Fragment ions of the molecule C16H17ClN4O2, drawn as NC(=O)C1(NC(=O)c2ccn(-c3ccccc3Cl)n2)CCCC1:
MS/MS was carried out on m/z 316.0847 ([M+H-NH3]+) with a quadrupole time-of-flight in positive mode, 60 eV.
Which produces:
**MAJOR, above 30% of base peak** 205.017 [C10H6ClN2O+], 142.053 [C9H6N2+]
**MODERATE, 5-30%** 150.012, 141.045 [C9H5N2+], 123.001, 115.042, 114.034, 111.000 [C6H4Cl+]
**MINOR, below 5%** 171.052, 170.048, 138.013
